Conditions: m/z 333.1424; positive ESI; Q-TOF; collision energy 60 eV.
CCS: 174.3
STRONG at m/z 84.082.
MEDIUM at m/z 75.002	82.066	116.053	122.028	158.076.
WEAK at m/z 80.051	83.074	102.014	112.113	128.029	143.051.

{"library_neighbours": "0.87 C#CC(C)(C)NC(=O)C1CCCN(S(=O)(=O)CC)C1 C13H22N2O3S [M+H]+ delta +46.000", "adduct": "[M+H]+", "formula": "C13H24N4O2S2", "fragments": "158.076 C6H12N3S+, 122.028 C3H8NO2S+, 116.053 C5H10NS+, 84.082 C5H10N+, 82.066 C5H8N+", "name": "N-(3-tert-butyl-1,2,4-thiadiazol-5-yl)-1-(ethanesulfonyl)piperidin-4-amine", "smiles": "N1(S(=O)(=O)CC)CCC(Nc2nc(C(C)(C)C)ns2)CC1"}
